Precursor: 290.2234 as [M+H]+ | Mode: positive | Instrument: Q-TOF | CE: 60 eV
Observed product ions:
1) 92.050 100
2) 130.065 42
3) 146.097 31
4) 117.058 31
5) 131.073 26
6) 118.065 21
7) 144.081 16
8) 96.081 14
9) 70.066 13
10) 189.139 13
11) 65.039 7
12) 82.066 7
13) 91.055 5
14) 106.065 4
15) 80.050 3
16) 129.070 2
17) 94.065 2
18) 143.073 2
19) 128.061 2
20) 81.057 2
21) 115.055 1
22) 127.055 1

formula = C17H27N3O
fragments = 146.097 C10H12N+, 131.073 C9H9N+, 130.065 C9H8N+, 117.058 C8H7N+, 92.050 C6H6N+
smiles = CCC(C)NC(=O)CN1CCC(Cc2cccnc2)CC1
